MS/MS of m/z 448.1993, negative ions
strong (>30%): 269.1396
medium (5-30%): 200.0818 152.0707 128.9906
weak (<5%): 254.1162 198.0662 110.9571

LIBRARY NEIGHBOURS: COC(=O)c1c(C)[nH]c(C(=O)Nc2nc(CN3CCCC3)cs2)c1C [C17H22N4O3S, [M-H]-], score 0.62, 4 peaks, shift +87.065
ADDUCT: [M-H]-
FORMULA: C24H27N5O4
FRAGMENTS: 269.1396 C15H17N4O-
GROUPS: methoxy, urea, benzene ring, piperazine
SMILES: COc1ccc(-c2ccc(N3CCN(C(=O)Nc4cc(OC)cc(OC)c4)CC3)nn2)cc1
INSTRUMENT: Orbitrap ID-X
COLLISION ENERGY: NCE 30%
